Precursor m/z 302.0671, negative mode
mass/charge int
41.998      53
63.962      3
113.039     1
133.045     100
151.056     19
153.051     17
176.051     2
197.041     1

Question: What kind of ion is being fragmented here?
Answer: [M-H]-
Question: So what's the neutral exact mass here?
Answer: 303.0741
Question: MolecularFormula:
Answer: C13H15F2NO3S
Question: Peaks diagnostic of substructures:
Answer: 41.998 = cyanate
Question: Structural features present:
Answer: amide, sulfonamide, benzene ring, aryl fluoride
Question: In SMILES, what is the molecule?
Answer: CCCS(=O)(=O)NC(=O)c1cc(C2CC2)c(F)cc1F
Question: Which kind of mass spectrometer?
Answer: Orbitrap ID-X
Question: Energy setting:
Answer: NCE 60
